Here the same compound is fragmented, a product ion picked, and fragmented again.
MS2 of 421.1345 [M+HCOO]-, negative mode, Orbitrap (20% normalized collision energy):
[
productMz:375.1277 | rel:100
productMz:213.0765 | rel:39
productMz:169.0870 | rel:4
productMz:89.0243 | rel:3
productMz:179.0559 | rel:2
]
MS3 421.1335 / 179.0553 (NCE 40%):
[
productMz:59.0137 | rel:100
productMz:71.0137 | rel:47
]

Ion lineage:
C17H25O12-, minus C11H14O6 gives C6H11O6-
State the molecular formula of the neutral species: C16H24O10. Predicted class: Terpene glycosides. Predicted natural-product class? Terpenoids; Monoterpenoids. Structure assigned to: Loganic acid. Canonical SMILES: CC1C(O)CC2C(C(=O)O)=COC(OC3OC(CO)C(O)C(O)C3O)C21.
